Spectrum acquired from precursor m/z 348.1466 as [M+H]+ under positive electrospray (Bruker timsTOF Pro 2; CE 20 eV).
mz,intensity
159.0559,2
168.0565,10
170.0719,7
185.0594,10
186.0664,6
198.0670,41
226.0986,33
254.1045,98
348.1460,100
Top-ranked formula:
C19H17N5O2
Candidate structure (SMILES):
O=c1c2nnn(-c3ccccc3)c2ncn1CCCOc1ccccc1
Name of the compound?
6-(3-phenoxypropyl)-3-phenyl-3H,6H,7H-[1,2,3]triazolo[4,5-d]pyrimidin-7-one
